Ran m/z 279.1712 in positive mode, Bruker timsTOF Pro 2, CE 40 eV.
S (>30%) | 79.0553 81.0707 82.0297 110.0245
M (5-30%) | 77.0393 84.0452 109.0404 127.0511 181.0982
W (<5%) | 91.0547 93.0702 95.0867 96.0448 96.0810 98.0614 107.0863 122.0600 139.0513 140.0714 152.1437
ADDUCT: [M+H]+
FORMULA: C15H22N2O3
SMILES: Cc1cc(C(=O)N2CC(C)(C)OC3(CCCC3)C2)on1
